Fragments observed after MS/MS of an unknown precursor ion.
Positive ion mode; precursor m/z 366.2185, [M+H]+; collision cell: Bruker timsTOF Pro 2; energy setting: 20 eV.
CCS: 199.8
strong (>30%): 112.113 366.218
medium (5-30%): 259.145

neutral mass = 365.2103
precursor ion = C22H28N3O2+
formula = C22H27N3O2
smiles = O=C(CN1CCCCCC1)Nc1ccccc1C(=O)NCc1ccccc1
